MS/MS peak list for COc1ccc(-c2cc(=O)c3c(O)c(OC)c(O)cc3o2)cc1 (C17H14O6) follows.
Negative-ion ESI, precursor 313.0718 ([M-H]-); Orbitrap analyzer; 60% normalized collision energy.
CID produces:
# ABUNDANT (>30%)
283.0250	255.0300	163.0035
# LESS ABUNDANT (5-30%)
117.0344	227.0348	164.9829	183.0448	135.0086
